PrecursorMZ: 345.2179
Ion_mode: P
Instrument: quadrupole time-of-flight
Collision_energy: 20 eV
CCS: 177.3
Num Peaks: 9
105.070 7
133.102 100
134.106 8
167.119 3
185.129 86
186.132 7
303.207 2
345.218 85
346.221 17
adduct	[M+H]+
candidate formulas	C20H28N2O3 (+1.8 ppm), C10H26F2N8O3 (+3.0 ppm), C14H30F2N2O5 (-4.8 ppm), C18H27F3N2O (+8.9 ppm), C16H24N8O (+9.6 ppm); 27 CHNOPSFCl formulas within 10 ppm
formula	C20H28N2O3
smiles	C1CN(C(=O)C(C)(C)c2ccccc2C)CC2C1OCCN2C(C)=O
